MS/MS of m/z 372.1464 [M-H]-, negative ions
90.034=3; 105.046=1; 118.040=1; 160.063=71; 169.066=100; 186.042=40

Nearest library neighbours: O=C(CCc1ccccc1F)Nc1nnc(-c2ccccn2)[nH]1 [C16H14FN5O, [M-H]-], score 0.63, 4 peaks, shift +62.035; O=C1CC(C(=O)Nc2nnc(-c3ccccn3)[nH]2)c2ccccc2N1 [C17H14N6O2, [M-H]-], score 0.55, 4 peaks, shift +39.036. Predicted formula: C21H19N5O2. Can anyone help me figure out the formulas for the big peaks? 186.042 C8H4N5O-, 169.066 C12H9O-, 160.063 C7H6N5-. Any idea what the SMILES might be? COc1ccc2cc(C(C)C(=O)Nc3nnc(-c4ccccn4)[nH]3)ccc2c1. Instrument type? Bruker timsTOF Pro 2. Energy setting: 60 eV. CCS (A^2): 204.8.
